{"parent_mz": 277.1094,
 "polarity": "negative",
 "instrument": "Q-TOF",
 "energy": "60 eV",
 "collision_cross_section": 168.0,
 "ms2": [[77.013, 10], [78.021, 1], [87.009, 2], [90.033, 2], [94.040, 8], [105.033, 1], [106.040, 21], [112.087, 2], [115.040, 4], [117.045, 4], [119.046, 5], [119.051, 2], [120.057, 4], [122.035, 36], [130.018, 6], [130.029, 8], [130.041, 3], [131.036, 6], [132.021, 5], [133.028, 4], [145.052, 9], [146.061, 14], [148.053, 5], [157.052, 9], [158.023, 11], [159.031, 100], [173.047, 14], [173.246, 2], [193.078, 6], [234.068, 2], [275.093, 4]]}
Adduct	[M-H]-
Formula	C16H14N4O
Smiles	C=Cc1ccc(C(=O)Nc2ccc3nc(C)nn3c2)cc1
